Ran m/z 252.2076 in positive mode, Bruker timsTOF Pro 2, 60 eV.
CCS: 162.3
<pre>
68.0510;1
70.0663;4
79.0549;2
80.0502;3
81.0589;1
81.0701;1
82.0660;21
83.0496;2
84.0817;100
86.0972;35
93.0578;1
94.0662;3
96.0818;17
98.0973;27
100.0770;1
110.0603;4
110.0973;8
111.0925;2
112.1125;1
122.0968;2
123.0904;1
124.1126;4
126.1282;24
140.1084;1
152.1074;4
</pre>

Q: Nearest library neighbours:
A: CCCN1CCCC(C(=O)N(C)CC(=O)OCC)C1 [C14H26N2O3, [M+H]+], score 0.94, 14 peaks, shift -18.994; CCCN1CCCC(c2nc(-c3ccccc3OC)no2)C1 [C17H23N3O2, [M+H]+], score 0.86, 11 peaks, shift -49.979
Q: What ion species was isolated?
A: [M+H]+
Q: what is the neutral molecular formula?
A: C14H25N3O
Q: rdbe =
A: 4
Q: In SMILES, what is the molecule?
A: CCCN1CCCC(C(=O)NC(CC)CC#N)C1
